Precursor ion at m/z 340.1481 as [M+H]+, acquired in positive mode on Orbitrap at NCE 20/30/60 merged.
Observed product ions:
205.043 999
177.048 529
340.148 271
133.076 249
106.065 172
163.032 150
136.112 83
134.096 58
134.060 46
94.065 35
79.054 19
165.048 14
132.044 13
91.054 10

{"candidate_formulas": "C14H24F2NO4P (-0.8 ppm), C19H21N3OS (+0.9 ppm), C11H25N5O3S2 (+2.8 ppm); 24 CHNOPSFCl formulas within 5 ppm", "formula": "C19H21N3OS", "smiles": "Cc1cccc2[nH]c(SCC(=O)N(c3ccccc3)C(C)C)nc12"}
